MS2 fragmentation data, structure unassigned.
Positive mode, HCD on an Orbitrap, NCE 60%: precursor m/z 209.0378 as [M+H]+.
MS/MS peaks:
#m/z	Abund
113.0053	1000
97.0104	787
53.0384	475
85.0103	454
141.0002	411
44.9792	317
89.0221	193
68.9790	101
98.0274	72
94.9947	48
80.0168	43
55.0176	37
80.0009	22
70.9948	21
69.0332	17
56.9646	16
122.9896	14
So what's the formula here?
C9H8N2O2S
Best-matching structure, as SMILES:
O=C(O)c1ccc(Cn2cccn2)s1
